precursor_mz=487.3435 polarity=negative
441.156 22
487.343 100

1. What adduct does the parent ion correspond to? [M-H]-
2. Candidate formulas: C23H45F5N4O (-1.2 ppm), C30H48O5 (+1.2 ppm), C31H44N4O (-1.5 ppm), C28H53FOS2 (-2.9 ppm), C31H49FOS (+4.0 ppm); 25 CHNOPSFCl formulas within 5 ppm
3. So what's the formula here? C30H48O5
4. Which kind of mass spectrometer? Orbitrap ID-X
5. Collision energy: 20% (normalized)
